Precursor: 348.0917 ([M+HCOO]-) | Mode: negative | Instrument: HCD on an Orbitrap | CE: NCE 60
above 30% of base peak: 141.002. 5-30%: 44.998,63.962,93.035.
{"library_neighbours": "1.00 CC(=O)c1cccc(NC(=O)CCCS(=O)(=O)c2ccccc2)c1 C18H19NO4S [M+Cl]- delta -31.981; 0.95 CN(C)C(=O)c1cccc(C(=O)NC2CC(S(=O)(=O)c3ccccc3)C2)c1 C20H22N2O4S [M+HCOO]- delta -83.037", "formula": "C16H17NO3S", "name": "3-(benzenesulfonyl)-N-(2-methylphenyl)propanamide", "smiles": "Cc1ccccc1NC(=O)CCS(=O)(=O)c1ccccc1"}
